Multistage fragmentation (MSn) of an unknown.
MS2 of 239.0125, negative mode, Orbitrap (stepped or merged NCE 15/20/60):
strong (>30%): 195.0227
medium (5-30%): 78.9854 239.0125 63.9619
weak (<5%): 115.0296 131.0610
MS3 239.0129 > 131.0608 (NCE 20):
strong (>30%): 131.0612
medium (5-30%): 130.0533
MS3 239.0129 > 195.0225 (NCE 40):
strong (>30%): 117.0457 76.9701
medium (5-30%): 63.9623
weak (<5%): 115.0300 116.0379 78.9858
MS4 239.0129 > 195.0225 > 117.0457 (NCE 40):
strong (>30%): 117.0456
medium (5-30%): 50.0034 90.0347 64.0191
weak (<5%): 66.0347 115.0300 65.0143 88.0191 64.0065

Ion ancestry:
C9H7N2O4S- -(CO2)-> C8H7N2O2S- -(CH2O2S)-> C7H5N2-
1. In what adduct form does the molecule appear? [M-H]-
2. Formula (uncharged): C9H8N2O4S
3. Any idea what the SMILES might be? CS(=O)(=O)c1nc(C(=O)O)c2ccccn12
